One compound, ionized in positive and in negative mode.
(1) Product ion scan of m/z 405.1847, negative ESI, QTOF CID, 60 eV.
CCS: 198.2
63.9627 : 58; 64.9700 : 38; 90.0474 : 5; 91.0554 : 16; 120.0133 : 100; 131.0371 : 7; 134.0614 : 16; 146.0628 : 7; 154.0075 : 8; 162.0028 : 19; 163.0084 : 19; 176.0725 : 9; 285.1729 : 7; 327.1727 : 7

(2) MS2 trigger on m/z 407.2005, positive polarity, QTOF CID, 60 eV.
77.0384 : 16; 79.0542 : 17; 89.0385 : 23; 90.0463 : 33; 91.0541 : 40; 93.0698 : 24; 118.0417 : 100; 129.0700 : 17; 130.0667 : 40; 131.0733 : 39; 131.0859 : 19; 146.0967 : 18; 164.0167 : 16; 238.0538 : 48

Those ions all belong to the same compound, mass 406.1920 from 405.1847 as [M-H]-, 406.1932 from 407.2005 as [M+H]+.
Formula: C21H30N2O4S
Fragments: from the [M+H]+ precursor, 238.0538 C11H12NO3S+; 131.0733 C9H9N+; 130.0667 C9H8N+; 118.0417 C8H6O+; 91.0541 C7H7+
Name: 5-(cyclopropylsulfamoyl)-2-methyl-N-({1-oxaspiro[4.5]decan-2-yl}methyl)benzamide
Smiles: Cc1ccc(S(=O)(=O)NC2CC2)cc1C(=O)NCC1CCC2(CCCCC2)O1
